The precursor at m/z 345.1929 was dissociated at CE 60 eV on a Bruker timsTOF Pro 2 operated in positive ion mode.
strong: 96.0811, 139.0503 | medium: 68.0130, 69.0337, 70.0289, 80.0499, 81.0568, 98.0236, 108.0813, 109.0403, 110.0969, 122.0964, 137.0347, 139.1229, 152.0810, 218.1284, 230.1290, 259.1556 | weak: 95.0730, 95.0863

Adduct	[M+H]+
Neutral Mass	344.1848
Formula	C18H24N4O3
Groups	amide; pyrrolidine; pyrimidine
Smiles	Cc1nc(C(=O)N2CC3(C)CN(C(=O)C4CC4)CC3(C)C2)cc(=O)[nH]1
